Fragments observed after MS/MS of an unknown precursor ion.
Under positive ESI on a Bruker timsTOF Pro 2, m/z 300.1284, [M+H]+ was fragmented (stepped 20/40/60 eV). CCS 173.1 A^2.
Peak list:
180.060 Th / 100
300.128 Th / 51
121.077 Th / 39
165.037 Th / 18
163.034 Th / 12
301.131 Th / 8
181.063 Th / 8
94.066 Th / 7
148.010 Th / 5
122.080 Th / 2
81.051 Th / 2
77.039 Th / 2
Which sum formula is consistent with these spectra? C15H17N5S
Compound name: N-{6-ethylthieno[2,3-d]pyrimidin-4-yl}-4,5,6,7-tetrahydro-1H-indazol-7-amine
Write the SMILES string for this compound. CCc1cc2c(NC3CCCc4cn[nH]c43)ncnc2s1
